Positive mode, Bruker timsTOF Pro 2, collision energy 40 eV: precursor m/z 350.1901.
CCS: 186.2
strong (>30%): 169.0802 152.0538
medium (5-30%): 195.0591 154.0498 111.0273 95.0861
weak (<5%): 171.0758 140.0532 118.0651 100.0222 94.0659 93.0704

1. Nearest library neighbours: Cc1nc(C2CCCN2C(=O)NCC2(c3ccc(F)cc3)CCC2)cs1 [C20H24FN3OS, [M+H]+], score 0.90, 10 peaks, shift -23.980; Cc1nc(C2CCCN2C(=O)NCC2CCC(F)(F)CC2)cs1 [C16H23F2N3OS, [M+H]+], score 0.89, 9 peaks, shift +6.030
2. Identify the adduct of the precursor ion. [M+H]+
3. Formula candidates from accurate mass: C18H27N3O2S (+1.2 ppm), C13H22F3N7O (-2.8 ppm), C10H26ClF2N7O2 (+6.8 ppm); 39 CHNOPSFCl formulas within 10 ppm
4. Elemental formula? C18H27N3O2S
5. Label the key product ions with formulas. 195.0591 C9H11N2OS+; 169.0802 C8H13N2S+; 152.0538 C8H10NS+; 111.0273 C6H7S+; 95.0861 C7H11+
6. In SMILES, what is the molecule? Cc1nc(C2CCCN2C(=O)NC2CCCC23CCOCC3)cs1
7. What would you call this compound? 2-(2-methyl-1,3-thiazol-4-yl)-N-{8-oxaspiro[4.5]decan-1-yl}pyrrolidine-1-carboxamide
